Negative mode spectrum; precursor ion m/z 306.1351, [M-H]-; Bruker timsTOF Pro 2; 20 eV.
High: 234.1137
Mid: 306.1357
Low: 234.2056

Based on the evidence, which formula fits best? C16H21NO5
Which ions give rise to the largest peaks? 234.1137 C13H16NO3-
Enter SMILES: C1COCCC1N(CCC(=O)O)C(=O)c1ccc(OC)cc1
